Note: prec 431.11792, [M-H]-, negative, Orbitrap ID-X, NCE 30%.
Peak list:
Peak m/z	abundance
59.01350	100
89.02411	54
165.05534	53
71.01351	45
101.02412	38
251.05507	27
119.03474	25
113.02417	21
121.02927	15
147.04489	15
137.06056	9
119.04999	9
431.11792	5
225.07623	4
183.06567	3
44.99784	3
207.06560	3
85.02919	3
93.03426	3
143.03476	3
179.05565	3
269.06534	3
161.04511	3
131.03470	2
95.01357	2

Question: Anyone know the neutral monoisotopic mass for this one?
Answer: 432.1268
Question: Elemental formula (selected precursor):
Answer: C18H23O12-
Question: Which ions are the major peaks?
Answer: 251.05507 C12H11O6-, 165.05534 C9H9O3-, 119.03474 C4H7O4-, 113.02417 C5H5O3-, 101.02412 C4H5O3-, 89.02411 C3H5O3-, 71.01351 C3H3O2-, 59.01350 C2H3O2-
Question: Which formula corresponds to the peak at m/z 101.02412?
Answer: C4H5O3-
Question: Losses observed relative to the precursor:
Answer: C6H12O6 (a hexose) to 251.05507
Question: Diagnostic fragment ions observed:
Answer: 113.02417 = hexuronic-acid or hexose ring fragment, 59.01350 = acetate or sugar cross-ring ion
Question: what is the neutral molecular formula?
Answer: C18H24O12
Question: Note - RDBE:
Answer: 7
Question: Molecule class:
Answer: Lipids and lipid-like molecules > Prenol lipids > Terpene glycosides
Question: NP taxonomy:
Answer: Terpenoids > Monoterpenoids > Iridoids monoterpenoids
Question: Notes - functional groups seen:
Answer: carboxylic acid; ester; alcohol; glycoside
Question: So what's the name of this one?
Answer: Asperulosidic acid
Question: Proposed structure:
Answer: CC(=O)OCC1=CC(O)C2C(C(=O)O)=COC(OC3OC(CO)C(O)C(O)C3O)C12
Question: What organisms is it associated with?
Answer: Morinda citrifolia, Morinda elliptica and others
